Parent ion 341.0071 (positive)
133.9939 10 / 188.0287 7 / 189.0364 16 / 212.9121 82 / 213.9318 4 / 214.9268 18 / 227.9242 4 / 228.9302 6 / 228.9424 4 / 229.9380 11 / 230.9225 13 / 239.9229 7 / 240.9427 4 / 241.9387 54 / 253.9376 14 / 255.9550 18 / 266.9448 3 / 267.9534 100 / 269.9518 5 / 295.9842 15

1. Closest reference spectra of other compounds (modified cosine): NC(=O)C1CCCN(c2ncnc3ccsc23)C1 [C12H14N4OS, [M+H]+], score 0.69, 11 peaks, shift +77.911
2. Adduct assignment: [M+H]+
3. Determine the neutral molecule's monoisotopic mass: 339.9993
4. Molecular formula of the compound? C12H13BrN4OS
5. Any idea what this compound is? 1-{7-bromothieno[3,2-d]pyrimidin-2-yl}piperidine-3-carboxamide
6. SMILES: NC(=O)C1CCCN(c2ncc3scc(Br)c3n2)C1
7. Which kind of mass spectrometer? Bruker timsTOF Pro 2
8. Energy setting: 60 eV
9. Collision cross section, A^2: 162.0
